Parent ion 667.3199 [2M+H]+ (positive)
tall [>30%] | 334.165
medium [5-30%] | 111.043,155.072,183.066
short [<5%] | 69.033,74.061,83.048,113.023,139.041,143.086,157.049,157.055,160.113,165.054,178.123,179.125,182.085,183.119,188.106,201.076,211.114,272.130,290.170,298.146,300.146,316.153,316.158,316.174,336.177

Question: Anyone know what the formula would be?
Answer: C18H23NO5
Question: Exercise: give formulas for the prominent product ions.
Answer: 334.165 C18H24NO5+, 183.066 C9H11O4+, 111.043 C6H7O2+
Question: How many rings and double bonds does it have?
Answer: 8
Question: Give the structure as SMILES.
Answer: Cc1ccccc1C1CN(C(=O)C2=CC(O)C(O)C(O)C2)CCO1
Question: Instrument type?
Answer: Bruker timsTOF Pro 2
Question: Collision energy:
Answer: stepped 20/40/60 eV
Question: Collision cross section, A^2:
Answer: 260.4
